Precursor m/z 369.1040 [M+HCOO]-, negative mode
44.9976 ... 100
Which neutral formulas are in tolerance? C12H11F3N8 (-0.2 ppm), C14H17FN4O2S (+0.5 ppm), C9H17F5N4OS (+4.5 ppm), C12H22FN2O3PS (-4.6 ppm), C7H20ClF2N6O2P (+4.9 ppm); 30 CHNOPSFCl formulas within 5 ppm. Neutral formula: C14H17FN4O2S. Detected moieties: sulfonamide; benzene ring; pyrimidine; aryl fluoride. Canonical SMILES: CN(CC1CN(c2ncnc3cc(F)ccc23)C1)S(C)(=O)=O. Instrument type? Orbitrap ID-X. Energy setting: NCE 15.
